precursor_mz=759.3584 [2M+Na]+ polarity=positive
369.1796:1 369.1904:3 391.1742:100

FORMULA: C20H24N4O3
INSTRUMENT: Bruker timsTOF Pro 2
COLLISION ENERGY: 40 eV
CCS: 255.2
